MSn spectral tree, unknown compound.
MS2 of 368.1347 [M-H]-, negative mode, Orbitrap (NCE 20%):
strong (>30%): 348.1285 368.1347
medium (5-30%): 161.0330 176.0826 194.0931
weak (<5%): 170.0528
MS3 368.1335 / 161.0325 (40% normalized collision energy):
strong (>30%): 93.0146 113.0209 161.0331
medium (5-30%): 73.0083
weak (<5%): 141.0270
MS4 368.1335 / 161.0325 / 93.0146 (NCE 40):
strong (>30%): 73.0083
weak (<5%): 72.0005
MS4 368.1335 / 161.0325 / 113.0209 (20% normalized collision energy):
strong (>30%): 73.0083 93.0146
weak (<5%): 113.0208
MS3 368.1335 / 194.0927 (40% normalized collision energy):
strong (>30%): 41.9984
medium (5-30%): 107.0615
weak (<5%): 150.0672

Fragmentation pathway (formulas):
C16H17F3N5O2-, minus C10H13N3O2 gives C6H4F3N2-, minus FHN2 gives C6H3F2-
C16H17F3N5O2-, minus C7H5F3N2 gives C9H12N3O2-
Formula: C16H18F3N5O2
Smiles: CC1Cc2c(C(=O)N3CCc4[nH]nc(C(F)(F)F)c4C3)n[nH]c2C(C)O1
